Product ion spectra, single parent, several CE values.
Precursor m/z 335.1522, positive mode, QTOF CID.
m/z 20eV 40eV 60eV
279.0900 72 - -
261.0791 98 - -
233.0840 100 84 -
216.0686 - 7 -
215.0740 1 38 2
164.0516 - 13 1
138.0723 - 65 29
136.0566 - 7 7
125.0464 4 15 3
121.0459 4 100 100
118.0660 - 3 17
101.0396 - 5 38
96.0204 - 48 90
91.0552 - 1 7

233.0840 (C11H10FN4O+) is most intense at low collision energy but is overtaken by 121.0459 (C8H6F+) at high collision energy.
1. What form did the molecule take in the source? [M+H]+
2. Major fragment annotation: 279.0900 C12H12FN4O3+; 261.0791 C12H10FN4O2+; 233.0840 C11H10FN4O+; 215.0740 C11H8FN4+; 164.0516 C9H7FNO+; 138.0723 C8H9FN+; 121.0459 C8H6F+
3. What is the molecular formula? C16H19FN4O3
4. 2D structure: CC(C)(C)n1cnc(C(=O)NCC(C(=O)O)c2ccc(F)cc2)n1
5. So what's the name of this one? 3-[(1-tert-butyl-1H-1,2,4-triazol-3-yl)formamido]-2-(4-fluorophenyl)propanoic acid
